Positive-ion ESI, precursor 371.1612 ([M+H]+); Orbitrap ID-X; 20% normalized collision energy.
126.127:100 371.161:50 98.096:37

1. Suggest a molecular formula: C21H26N2S2
2. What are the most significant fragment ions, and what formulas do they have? 126.127 C8H16N+, 98.096 C6H12N+
3. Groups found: tertiary amine; aniline nitrogen; thioether; benzene ring; piperidine
4. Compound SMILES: CSc1ccc2c(c1)N(CCC1CCCCN1C)c1ccccc1S2
